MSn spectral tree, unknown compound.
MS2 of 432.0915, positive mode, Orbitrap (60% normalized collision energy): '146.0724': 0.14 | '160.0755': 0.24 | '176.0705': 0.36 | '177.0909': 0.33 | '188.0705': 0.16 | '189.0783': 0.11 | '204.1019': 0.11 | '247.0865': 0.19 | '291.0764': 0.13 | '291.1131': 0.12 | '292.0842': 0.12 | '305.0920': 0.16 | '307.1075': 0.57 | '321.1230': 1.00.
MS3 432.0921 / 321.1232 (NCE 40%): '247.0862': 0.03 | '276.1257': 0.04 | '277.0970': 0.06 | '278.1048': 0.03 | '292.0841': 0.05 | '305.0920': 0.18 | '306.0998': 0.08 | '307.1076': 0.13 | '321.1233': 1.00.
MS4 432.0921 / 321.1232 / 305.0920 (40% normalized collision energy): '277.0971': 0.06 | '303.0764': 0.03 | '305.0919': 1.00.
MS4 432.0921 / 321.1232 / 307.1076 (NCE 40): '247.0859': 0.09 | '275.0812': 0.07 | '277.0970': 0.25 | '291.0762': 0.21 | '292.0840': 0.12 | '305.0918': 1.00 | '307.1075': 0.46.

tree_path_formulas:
C20H23BrN3O3+, minus CH6BrN gives C19H17N2O3+, minus CH4 gives C18H13N2O3+
C20H23BrN3O3+, minus CH6BrN gives C19H17N2O3+, minus CH2 gives C18H15N2O3+
{"adduct": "[M+H]+", "formula": "C20H22BrN3O3", "smiles": "N1=C(c2ccc(Br)cc2)c2cc(OC)c(OC)cc2CC(C)N1C(=O)NC"}
